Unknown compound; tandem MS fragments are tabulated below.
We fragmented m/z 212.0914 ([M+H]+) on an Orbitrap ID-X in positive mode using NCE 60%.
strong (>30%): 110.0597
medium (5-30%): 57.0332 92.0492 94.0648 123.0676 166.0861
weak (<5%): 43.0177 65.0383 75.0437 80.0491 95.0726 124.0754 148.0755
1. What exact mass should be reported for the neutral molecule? 211.0845
2. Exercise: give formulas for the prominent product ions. 166.0861 C9H12NO2+; 123.0676 C7H9NO+; 110.0597 C6H8NO+; 95.0726 C6H9N+; 94.0648 C6H8N+; 92.0492 C6H6N+; 57.0332 C3H5O+; 43.0177 C2H3O+
3. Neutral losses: CH2O2 (formic acid (or H2O + CO)) to 166.0861
4. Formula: C10H13NO4
5. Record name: 2-hydroxy-2-methyl-3-(6-methyl-2-oxo-1,2-dihydropyridin-1-yl)propanoic acid
6. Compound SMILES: C(=O)(O)C(C)(O)Cn1c(C)cccc1=O
